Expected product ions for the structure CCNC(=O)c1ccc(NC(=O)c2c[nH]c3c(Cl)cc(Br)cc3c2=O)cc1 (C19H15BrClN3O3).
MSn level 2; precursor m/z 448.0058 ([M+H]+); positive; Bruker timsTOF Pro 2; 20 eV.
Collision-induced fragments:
[165.1021,100%] [C9H13N2O+]
[283.9042,7%]
[283.9108,9%] [C10H4BrClNO2+]
[284.9185,3%]
[285.9058,16%]
[429.9933,6%] [C19H14BrClN3O2+]
[448.0007,16%]
